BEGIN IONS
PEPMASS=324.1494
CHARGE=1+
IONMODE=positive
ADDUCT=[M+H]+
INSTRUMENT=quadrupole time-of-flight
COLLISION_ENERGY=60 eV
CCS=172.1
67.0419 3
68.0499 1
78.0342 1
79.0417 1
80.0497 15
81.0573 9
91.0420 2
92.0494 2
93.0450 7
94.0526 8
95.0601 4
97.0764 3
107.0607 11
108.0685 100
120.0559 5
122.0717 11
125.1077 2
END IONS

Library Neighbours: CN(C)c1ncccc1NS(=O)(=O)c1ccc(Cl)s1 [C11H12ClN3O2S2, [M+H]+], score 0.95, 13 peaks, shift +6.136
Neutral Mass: 323.1416
Formula: C14H21N5O2S
Precursor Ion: C14H22N5O2S+
Fragments: 108.0685 C6H8N2+; 107.0607 C6H7N2+; 80.0497 C5H6N+
Groups: sulfonamide; pyridine; pyrazole
Smiles: c1(C)c(S(=O)(=O)Nc2cccnc2N(C)C)c(C)nn1CC
